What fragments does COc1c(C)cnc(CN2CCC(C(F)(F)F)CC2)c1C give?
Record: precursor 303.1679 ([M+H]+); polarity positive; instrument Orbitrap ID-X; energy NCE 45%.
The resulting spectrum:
intense (above 30% of base peak): 120.0806, 150.0911. moderate (5-30%): 93.0697, 138.0912, 166.0837, 303.1676. faint (below 5%): 301.1521.
